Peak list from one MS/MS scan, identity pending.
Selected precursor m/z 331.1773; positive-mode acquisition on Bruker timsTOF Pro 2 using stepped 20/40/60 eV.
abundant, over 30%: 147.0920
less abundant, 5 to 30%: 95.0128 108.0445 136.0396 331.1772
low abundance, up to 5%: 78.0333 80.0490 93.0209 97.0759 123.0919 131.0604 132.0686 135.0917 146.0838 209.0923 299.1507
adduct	[M+H]+
neutral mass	330.1692
precursor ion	C17H23N4O3+
formula	C17H22N4O3
rdbe	9
smiles	COc1ccc(C(=O)N2CC(OC)CC2c2nc(C)c(C)[nH]2)cn1
